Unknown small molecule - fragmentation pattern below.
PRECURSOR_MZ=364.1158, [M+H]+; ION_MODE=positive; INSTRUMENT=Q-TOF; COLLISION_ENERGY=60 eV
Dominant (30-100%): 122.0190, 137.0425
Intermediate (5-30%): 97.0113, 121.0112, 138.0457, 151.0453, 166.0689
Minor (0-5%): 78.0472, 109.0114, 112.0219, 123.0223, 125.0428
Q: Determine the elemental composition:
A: C17H21N3O2S2
Q: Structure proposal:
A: CSc1ccc(CN(C)C(=O)CC(NC(N)=O)c2cccs2)cc1
